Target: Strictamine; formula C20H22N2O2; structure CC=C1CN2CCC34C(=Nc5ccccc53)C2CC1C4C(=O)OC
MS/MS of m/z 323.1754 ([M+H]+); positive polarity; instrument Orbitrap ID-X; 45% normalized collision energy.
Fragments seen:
 ProductMz  INTENSITY        Ion
--------------------------------
  156.0804         30   C11H10N+
  194.0599         25
  220.1121         44   C16H14N+
  234.1275         36   C17H16N+
  263.1541         36  C18H19N2+
  291.1495         20 C19H19N2O+
  294.1492         22 C19H20NO2+
  323.1757        100 C20H23N2O2+
